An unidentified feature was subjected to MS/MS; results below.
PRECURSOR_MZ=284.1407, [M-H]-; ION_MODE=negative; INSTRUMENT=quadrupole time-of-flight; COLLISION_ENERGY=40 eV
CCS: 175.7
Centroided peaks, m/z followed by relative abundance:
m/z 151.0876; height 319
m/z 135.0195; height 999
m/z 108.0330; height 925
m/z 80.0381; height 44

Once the [M-H]- adduct is accounted for, M = 284.1407 + 1.0073 = 285.1480 Da.
Taking C16H19N3O2 from the 22 candidates at 10 ppm (+0.9 ppm error, RDBE 9).
With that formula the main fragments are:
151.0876 C8H11N2O-, loss of C8H7NO
135.0195 C6H3N2O2-, loss of C10H15N
108.0330 C5H4N2O-, loss of C11H14NO
80.0381 C4H4N2-, loss of C12H14NO2
Substructure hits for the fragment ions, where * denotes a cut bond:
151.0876 *Nc1cncc(OCCC)c1
135.0195 *Oc1cncc(NC(*)=O)c1
108.0330 *Nc1cncc(O*)c1
The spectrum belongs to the C16H19N3O2 compound CCCOc1cncc(NC(=O)C(N)c2ccccc2)c1.
Similar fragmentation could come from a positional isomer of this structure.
